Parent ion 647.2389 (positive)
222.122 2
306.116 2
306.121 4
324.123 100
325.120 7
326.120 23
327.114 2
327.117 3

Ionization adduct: [2M+H]+
So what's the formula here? C14H18ClN5O2
Instrument: Bruker timsTOF Pro 2
Collision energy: 40 eV
Collision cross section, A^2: 256.8
